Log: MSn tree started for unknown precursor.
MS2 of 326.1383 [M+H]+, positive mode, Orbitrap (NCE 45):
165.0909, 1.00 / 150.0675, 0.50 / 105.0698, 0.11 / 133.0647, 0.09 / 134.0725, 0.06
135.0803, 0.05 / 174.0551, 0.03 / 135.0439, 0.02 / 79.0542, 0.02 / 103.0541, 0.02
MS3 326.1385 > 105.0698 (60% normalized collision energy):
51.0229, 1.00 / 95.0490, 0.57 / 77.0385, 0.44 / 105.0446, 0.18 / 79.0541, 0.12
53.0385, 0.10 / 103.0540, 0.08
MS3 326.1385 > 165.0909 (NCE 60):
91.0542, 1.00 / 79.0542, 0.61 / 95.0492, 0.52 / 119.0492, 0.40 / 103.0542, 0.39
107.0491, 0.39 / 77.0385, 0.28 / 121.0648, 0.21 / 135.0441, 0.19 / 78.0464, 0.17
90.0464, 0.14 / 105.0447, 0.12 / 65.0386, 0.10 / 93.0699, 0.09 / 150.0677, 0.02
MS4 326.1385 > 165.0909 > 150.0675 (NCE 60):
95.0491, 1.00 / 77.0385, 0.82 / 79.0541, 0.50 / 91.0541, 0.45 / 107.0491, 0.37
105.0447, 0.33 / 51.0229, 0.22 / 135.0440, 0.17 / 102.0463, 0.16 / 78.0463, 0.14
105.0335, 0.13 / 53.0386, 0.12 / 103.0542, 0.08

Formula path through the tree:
C19H20NO4+ -(C11H11NO4)-> C8H9+
C19H20NO4+ -(C9H7NO2)-> C10H13O2+ -(CH3)-> C9H10O2+
Formula	C19H19NO4
Smiles	COc1ccc(CCNc2cc(=O)oc3ccccc23)cc1OC
